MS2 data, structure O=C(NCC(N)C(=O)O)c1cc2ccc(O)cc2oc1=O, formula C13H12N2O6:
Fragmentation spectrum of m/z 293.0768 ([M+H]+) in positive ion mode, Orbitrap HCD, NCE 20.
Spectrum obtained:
59.0605	3%
189.0195	2%
207.0292	54%
229.0612	30%
230.0454	5%
246.0403	6%
247.0717	41%
264.0506	2%
275.0669	13%
276.0507	100%
293.0775	15%
